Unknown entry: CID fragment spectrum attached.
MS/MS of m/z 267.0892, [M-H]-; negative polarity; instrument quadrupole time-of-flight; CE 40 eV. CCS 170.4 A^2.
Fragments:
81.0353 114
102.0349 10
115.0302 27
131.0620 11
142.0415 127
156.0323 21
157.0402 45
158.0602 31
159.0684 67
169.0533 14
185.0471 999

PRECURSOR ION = C14H11N4O2-
FRAGMENTS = 185.0471 C9H5N4O-; 142.0415 C8H4N3-; 81.0353 C5H5O-
FORMULA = C14H12N4O2
RDBE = 11
NAME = 5-methyl-N-[3-(4H-1,2,4-triazol-3-yl)phenyl]furan-2-carboxamide
SMILES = Cc1ccc(C(=O)Nc2cccc(-c3nnc[nH]3)c2)o1
